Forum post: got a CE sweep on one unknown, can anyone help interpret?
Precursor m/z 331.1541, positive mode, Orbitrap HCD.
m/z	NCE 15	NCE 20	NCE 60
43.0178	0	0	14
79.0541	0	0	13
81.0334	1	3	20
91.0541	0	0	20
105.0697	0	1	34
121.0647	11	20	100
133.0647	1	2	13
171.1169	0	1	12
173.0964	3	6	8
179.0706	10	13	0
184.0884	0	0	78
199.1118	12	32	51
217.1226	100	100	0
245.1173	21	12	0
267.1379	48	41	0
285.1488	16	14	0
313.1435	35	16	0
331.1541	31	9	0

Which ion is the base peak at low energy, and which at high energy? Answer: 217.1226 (C14H17O2+) and 121.0647 (C8H9O+), respectively.
adduct	[M+H]+
formula	C19H22O5
class	Terpene lactones
np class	Terpenoids; Diterpenoids; Colensane and Clerodane diterpenoids
name	5'-(furan-3-yl)-4a-hydroxy-4,7-dimethylspiro[5,6,7,8a-tetrahydro-1H-naphthalene-8,3'-oxolane]-2,2'-dione
smiles	CC1=CC(=O)CC2C1(O)CCC(C)C21CC(c2ccoc2)OC1=O
reported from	Croton schiedeanus
